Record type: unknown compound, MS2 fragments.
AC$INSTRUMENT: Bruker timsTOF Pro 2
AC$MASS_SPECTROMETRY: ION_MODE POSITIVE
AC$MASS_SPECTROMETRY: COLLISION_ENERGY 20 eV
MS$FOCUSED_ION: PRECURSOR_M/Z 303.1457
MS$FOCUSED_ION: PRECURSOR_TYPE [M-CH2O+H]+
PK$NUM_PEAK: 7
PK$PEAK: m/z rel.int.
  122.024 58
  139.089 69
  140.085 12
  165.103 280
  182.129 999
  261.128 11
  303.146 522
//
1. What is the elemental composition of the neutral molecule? C16H20N4O4
2. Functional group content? amide; pyridine; pyrazole
3. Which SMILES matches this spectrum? CCn1cc(OC2COCC2NC(=O)c2cc(C)nc(O)c2)cn1
